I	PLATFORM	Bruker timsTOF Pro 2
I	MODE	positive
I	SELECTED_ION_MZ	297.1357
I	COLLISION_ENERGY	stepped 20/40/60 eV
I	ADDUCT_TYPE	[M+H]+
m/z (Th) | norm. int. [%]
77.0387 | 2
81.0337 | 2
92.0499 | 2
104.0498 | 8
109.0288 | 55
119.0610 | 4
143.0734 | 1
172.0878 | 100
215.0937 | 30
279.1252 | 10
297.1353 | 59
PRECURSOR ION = C16H17N4O2+
NEUTRAL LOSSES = H2O (water) to 279.1252
FORMULA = C16H16N4O2
RDBE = 11
SMILES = Cc1ccoc1C(=O)NCCc1nc(-c2ccccc2)n[nH]1
NAME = 3-methyl-N-[2-(3-phenyl-1H-1,2,4-triazol-5-yl)ethyl]furan-2-carboxamide
